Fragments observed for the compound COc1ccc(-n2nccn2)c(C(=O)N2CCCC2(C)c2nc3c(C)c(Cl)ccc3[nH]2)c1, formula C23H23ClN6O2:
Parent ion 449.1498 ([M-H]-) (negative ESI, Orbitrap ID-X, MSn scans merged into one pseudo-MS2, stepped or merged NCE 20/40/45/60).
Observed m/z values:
Peak m/z = 68.025 117.045 147.056 165.067 175.038 183.092 204.045 219.069 231.069 397.142 449.148
RA = 3 2 2 3 2 5 11 100 17 5 57
label = [C2H2N3-] [C7H5N2-] - - - [C12H11N2-] - [C12H12ClN2-] [C13H12ClN2-] [C22H17N6O2-] [C23H22ClN6O2-]
